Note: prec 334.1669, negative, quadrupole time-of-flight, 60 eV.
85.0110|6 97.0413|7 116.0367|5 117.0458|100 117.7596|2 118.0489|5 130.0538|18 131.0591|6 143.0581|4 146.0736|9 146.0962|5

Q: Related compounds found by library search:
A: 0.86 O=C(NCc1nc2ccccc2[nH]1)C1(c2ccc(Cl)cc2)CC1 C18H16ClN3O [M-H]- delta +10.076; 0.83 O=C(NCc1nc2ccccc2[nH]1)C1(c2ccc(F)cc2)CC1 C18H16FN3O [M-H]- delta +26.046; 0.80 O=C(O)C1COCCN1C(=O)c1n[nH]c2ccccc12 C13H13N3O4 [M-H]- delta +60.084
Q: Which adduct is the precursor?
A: [M-H]-
Q: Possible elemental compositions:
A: C19H21N5O (-1.3 ppm), C18H26ClN3O (-6.8 ppm), C16H24F3NO3 (+10.0 ppm); 26 CHNOPSFCl formulas within 10 ppm
Q: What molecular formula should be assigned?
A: C19H21N5O
Q: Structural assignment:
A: C#CCCC1(CCC(=O)NCc2nc3ccccc3n2C2CC2)N=N1
